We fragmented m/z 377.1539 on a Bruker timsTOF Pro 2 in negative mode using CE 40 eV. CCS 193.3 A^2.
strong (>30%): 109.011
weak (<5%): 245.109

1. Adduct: [M+HCOO]-
2. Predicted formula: C18H24N2O2S
3. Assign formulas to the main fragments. 109.011 C6H5S-
4. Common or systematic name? 1-cyclopropanecarbonyl-N-[2-(phenylsulfanyl)ethyl]piperidine-3-carboxamide
5. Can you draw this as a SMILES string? C1C(C(=O)NCCSc2ccccc2)CCCN1C(=O)C1CC1
